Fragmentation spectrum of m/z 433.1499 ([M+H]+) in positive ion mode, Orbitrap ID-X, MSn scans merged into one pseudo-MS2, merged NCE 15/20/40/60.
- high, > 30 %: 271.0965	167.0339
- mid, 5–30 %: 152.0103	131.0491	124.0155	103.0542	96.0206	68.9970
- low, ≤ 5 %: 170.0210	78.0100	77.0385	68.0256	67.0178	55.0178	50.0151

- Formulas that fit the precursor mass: C22H24O9 (+1.4 ppm), C13H24ClF3N8OS (-1.9 ppm), C26H22ClFN2O (+5.0 ppm); 116 CHNOPSFCl formulas within 5 ppm
- What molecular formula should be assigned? C22H24O9
- Parent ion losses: C6H10O5 (an anhydrohexose) to 271.0965
- how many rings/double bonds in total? 11
- Candidate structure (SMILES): COc1cc(OC2OC(CO)C(O)C(O)C2O)cc2c1C(=O)CC(c1ccccc1)O2
- So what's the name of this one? 5-MethoxyPinocembroside
